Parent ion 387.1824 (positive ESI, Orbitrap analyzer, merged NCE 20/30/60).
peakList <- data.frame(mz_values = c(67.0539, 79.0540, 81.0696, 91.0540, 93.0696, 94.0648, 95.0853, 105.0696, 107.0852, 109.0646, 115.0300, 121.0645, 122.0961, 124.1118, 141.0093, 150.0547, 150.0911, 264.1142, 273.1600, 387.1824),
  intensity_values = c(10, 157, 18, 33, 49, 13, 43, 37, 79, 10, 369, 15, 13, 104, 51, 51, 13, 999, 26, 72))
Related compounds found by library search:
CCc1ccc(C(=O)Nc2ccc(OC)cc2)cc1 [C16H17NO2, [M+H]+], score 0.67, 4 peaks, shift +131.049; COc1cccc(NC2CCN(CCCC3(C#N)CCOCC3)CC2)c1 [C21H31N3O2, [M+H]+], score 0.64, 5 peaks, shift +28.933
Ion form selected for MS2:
[M+H]+
Formulas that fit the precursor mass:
C20H23FN4O3 (-0.8 ppm), C19H27FO7 (+2.7 ppm), C15H26F4N4OS (-3.2 ppm), C23H30OS2 (+3.4 ppm), C15H26N6O4S (+3.9 ppm); 47 CHNOPSFCl formulas within 5 ppm
Molecular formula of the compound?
C20H23FN4O3
Q: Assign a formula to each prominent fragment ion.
264.1142 C13H15FN3O2+, 124.1118 C8H14N+, 115.0300 C4H4FN2O+, 107.0852 C8H11+, 79.0540 C6H7+
Proposed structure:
COc1cccc(NC(=O)N2CC3CCCC3(COc3ncc(F)cn3)C2)c1
